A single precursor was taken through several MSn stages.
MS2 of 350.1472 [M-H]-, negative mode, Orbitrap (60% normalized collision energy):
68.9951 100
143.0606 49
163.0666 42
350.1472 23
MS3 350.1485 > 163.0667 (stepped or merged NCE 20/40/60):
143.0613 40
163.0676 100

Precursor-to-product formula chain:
C18H19F3N3O- -(C9H11F2NO)-> C9H8FN2-
Q: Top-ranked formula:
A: C18H20F3N3O
Q: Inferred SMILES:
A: O=C(Cn1nc(C(F)(F)F)c2c1CCCC2)NCCc1ccccc1
